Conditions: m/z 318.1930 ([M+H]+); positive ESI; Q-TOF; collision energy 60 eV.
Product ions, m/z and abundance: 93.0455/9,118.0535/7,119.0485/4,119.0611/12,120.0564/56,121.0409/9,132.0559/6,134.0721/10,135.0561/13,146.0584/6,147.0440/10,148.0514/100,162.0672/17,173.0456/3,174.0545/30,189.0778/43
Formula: C16H23N5O2
Smiles: CC(C)C1CN(C(=O)c2cn(C)nc2-c2cnn(C)c2)CCO1
